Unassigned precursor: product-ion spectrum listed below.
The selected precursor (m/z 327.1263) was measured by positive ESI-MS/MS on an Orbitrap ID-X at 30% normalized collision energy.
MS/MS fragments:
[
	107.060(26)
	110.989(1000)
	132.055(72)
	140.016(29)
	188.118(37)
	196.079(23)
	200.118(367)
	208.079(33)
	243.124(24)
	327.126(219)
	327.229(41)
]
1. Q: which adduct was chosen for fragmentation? [M+H]+
2. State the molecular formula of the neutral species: C17H18N4OS
3. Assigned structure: N#Cc1cccnc1N1CCC(CNC(=O)c2cccs2)CC1
